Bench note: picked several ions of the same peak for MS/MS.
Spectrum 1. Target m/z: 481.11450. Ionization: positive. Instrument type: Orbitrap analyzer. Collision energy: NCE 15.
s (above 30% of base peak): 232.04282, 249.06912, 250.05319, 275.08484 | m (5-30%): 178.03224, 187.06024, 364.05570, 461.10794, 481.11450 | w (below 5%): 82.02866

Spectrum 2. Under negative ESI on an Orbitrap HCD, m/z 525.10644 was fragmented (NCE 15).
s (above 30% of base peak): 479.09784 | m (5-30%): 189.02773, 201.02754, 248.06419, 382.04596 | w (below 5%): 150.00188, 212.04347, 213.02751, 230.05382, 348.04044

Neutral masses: 480.1072 from 481.11450 as [M+H]+, 480.1082 from 525.10644 as [M+HCOO]-.
{"formula": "C21H19F3N4O4S", "fragments": "from the [M+H]+ precursor, 461.10794 C21H19F2N4O4S+, 364.05570 C16H12F2N3O3S+, 275.08484 C14H15N2O2S+, 249.06912 C12H13N2O2S+, 232.04282 C12H10NO2S+", "smiles": "Cc1cc(CSc2ccccc2C(=O)NCCNc2ccc(C(F)(F)F)cc2[N+](=O)[O-])on1"}
